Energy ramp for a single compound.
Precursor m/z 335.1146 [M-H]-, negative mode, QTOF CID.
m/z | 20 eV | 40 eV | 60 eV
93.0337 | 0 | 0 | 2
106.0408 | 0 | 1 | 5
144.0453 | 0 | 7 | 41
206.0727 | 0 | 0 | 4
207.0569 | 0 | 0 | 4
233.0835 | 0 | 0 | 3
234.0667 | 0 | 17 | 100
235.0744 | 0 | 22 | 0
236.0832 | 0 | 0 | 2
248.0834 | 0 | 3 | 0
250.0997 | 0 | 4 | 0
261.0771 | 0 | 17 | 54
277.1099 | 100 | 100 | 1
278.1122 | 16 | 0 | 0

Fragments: 277.1099 C16H13N4O-; 261.0771 C15H9N4O-
Formula: C18H16N4O3
Smiles: Cn1cc(-c2ccnc(C=Cc3ccc(OCC(=O)O)cc3)n2)cn1
